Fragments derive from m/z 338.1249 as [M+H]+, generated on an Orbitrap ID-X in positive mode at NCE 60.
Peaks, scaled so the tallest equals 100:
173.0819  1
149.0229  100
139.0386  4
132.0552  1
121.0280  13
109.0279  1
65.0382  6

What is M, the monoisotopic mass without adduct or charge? 337.1175. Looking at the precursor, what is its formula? C17H16N5O3+. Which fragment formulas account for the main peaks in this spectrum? 149.0229 C8H5O3+; 121.0280 C7H5O2+; 65.0382 C5H5+. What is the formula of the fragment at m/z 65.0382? C5H5+. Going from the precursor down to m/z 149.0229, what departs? C9H11N5. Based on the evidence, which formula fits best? C17H15N5O3. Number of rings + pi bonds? 13. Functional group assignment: amide; benzene ring; pyrazole. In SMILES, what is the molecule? Cn1cc(-c2nccnc2CNC(=O)c2ccc3c(c2)OCO3)cn1.
